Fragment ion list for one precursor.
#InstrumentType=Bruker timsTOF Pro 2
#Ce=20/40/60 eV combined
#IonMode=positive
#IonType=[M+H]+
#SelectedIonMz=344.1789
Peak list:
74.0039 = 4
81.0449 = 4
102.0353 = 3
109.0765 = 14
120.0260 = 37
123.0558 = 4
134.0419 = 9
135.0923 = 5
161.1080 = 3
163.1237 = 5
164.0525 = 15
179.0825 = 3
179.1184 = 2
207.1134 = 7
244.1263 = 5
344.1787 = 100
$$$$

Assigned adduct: [M+H]+. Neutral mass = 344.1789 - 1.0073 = 343.1716 Da.
formula_candidates=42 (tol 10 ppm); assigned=C16H23F2N3O3; error=+2.6 ppm; rdbe=6
My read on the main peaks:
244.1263 C11H16F2N3O+, loss of C5H8O2
164.0525 C6H8F2NO2+, loss of C10H16N2O
134.0419 C5H6F2NO+, loss of C11H18N2O2
120.0260 C4H4F2NO+, loss of C12H20N2O2
109.0765 C6H9N2+, loss of C10H15F2NO3
Parts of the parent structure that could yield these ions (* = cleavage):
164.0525 *C(=O)N1CCOCC(F)(F)C1
134.0419 *N1CCOCC(F)(F)C1
109.0765 *C(*)c1cnn(CC)c1
Best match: CCn1cc(C2OCCCC2C(=O)N2CCOCC(F)(F)C2)cn1 [C16H23F2N3O3]
